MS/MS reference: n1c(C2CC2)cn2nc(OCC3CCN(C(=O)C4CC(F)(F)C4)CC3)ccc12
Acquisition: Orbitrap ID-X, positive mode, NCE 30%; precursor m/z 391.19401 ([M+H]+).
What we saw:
strong (>30%): 176.08188 [C9H10N3O+] 98.09625 [C6H12N+] 216.11949 [C11H16F2NO+] 294.10512
medium (5-30%): 391.19396 [C20H25F2N4O2+] 149.02319
weak (<5%): 231.05673 71.08528 [C5H11+]
